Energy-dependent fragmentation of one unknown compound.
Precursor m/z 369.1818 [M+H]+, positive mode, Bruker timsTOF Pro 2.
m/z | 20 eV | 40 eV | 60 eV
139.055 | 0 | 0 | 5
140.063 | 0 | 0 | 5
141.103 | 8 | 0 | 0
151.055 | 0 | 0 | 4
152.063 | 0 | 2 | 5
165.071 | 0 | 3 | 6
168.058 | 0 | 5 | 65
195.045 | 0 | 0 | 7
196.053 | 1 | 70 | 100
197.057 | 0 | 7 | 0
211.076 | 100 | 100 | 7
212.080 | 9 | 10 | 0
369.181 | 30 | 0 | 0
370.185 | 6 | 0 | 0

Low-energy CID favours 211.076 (C14H11O2+), whereas high-energy CID favours 196.053 (C13H8O2+).
What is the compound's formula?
C21H24N2O4
Give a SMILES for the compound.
CNC(=O)CC1CN(C(=O)c2ccccc2-c2ccccc2OC)CC1O
